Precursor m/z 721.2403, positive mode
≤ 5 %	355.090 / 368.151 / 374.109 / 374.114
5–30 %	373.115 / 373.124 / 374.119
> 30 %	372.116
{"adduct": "[2M+Na]+", "formula": "C17H20FN3O2S", "instrument": "Bruker timsTOF Pro 2", "collision_energy": "40 eV", "ccs": "257.1"}
